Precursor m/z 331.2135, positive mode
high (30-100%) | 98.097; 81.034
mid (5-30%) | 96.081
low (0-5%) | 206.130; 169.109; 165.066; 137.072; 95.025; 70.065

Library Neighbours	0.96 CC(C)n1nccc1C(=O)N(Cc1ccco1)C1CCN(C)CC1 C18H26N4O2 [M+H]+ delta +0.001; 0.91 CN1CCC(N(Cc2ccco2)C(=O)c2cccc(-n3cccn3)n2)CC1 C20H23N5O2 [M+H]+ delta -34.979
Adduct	[M+H]+
Neutral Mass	330.2056
Formula	C18H26N4O2
Precursor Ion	C18H27N4O2+
Fragments	98.097 C6H12N+; 96.081 C6H10N+; 81.034 C5H5O+
Smiles	CCCn1nccc1C(=O)N(Cc1ccco1)C1CCN(C)CC1
Name	N-[(furan-2-yl)methyl]-N-(1-methylpiperidin-4-yl)-1-propyl-1H-pyrazole-5-carboxamide
Instrument	Bruker timsTOF Pro 2
Collision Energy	40 eV
Ccs	178.0
